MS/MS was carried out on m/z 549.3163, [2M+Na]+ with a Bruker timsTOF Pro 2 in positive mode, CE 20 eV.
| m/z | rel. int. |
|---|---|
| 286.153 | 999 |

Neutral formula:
C14H21N3O2
